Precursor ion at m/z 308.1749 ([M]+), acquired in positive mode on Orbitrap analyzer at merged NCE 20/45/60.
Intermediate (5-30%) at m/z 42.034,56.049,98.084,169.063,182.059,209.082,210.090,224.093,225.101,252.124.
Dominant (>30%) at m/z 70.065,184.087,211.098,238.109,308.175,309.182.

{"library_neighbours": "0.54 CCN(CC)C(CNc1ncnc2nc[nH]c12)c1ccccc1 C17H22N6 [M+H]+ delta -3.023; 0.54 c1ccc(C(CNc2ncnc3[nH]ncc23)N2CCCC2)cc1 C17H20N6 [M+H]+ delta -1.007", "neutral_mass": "308.1749", "formula": "C17H20N6", "fragments": "238.109 C13H12N5+; 211.098 C12H11N4+; 210.090 C12H10N4+; 98.084 C5H10N2+; 70.065 C4H8N+", "rdbe": "11", "groups": "tertiary amine, aniline nitrogen, benzene ring, piperazine", "smiles": "C1CN(c2cc3c(nn2)N2CCN3c3ccccc32)CCN1C"}
